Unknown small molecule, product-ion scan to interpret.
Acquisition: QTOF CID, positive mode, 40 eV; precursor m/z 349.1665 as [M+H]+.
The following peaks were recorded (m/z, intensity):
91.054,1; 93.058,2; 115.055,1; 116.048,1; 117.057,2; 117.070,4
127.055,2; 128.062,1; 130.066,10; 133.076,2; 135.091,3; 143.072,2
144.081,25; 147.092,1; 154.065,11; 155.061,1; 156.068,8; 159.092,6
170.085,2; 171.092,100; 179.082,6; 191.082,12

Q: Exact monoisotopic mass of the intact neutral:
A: 348.1586
Q: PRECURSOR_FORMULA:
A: C20H21N4O2+
Q: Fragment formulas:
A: 191.082 C10H11N2O2+; 179.082 C9H11N2O2+; 171.092 C11H11N2+; 159.092 C10H11N2+; 156.068 C10H8N2+; 154.065 C11H8N+; 130.066 C9H8N+
Q: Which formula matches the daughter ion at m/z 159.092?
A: C10H11N2+
Q: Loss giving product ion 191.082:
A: C10H10N2
Q: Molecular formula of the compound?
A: C20H20N4O2
Q: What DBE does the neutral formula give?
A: 13
Q: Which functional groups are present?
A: aniline nitrogen, carbamate, benzene ring, pyrazole
Q: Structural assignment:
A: Cc1cccc(-c2[nH]ncc2CNc2ccc(N3CCOC3=O)cc2)c1
